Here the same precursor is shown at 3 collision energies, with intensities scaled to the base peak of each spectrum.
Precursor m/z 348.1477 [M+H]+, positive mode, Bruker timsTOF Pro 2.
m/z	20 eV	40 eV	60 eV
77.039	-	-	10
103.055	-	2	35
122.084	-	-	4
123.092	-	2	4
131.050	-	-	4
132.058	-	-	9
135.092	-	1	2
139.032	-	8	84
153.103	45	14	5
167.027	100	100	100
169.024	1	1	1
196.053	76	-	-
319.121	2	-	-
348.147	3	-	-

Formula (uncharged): C18H22ClN3O2
Any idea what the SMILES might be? Cn1cc(C2OCCC2CNCc2cc(Cl)cc3c2OCC3)cn1
